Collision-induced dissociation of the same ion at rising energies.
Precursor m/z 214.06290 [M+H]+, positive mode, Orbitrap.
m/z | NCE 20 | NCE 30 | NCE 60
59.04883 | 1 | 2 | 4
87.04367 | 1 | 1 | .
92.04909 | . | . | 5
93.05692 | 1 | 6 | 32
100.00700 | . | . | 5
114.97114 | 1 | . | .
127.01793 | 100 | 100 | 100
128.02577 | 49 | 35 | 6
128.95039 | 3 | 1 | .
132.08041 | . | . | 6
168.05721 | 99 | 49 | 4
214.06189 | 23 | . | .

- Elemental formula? C10H12ClNO2
- Connectivity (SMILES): CC(C)(Nc1ccc(Cl)cc1)C(=O)O
